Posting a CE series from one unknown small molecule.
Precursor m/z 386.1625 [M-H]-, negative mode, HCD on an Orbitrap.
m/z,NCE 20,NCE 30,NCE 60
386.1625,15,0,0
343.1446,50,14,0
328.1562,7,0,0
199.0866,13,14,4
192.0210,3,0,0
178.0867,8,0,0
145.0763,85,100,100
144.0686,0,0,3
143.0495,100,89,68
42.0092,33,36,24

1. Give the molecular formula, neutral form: C22H21N5O2
2. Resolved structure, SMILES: Cc1ccc(-n2nnnc2CNC(=O)COc2ccc3ccccc3c2)cc1C
